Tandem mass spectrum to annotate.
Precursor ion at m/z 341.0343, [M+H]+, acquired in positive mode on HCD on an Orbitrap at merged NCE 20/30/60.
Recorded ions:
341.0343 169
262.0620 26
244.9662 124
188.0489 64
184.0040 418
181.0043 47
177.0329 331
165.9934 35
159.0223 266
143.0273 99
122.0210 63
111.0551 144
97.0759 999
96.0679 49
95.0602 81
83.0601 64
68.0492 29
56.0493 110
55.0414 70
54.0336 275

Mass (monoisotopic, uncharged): 340.0276
Best-matching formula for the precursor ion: C10H12F3N4O2S2+
Which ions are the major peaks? 244.9662 C5H4F3N2O2S2+, 159.0223 C5H7N2O2S+, 143.0273 C5H7N2OS+, 97.0759 C5H9N2+, 95.0602 C5H7N2+
What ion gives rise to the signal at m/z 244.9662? C5H4F3N2O2S2+
From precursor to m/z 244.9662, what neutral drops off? C5H8N2
So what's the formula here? C10H11F3N4O2S2
Double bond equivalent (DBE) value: 6
Groups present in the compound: sulfonamide; pyrazole; thiazole; trifluoromethyl
Connectivity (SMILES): Cc1cnn(C)c1S(=O)(=O)NCc1nc(C(F)(F)F)cs1
